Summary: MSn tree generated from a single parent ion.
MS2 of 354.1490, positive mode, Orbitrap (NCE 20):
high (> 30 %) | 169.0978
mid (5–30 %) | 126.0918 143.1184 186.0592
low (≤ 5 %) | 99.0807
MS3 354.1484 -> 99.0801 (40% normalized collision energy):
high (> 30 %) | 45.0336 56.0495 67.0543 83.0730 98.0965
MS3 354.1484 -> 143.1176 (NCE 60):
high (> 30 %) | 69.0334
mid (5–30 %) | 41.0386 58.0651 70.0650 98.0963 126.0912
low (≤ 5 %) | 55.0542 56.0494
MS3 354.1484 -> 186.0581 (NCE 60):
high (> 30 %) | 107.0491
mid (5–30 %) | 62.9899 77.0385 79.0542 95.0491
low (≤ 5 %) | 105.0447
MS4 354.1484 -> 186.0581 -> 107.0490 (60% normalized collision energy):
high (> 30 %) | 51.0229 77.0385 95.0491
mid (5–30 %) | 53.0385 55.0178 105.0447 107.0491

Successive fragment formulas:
C16H24N3O4S+ -(C9H9NO3S)-> C7H15N2O+
C16H24N3O4S+ -(C8H12N2O2)-> C8H12NO2S+ -(CH5NOS)-> C7H7O+
Fragmented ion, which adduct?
[M+H]+
Molecular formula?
C16H23N3O4S
Elucidated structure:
CC(CN1CCCC1=O)NC(=O)NCc1ccc(S(C)(=O)=O)cc1
